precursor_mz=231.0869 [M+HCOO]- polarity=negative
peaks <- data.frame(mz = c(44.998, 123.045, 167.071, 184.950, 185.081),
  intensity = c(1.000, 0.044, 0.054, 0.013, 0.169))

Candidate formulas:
C9H14O4 (-2.8 ppm), C10H15FS (+4.6 ppm)
So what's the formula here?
C9H14O4
Q: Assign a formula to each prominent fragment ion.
185.081 C9H13O4-; 167.071 C9H11O3-; 123.045 C7H7O2-; 44.998 CHO2-
Into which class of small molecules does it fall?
Organoheterocyclic compounds > Dihydrofurans > Furanones
Natural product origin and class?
Polyketides; Linear polyketides
Functional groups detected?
lactone; alcohol
Structure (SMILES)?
CC(O)CC1=CC(C(C)O)OC1=O
Source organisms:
Aspergillus flocculosus
Instrument:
Orbitrap ID-X
Which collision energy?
NCE 15
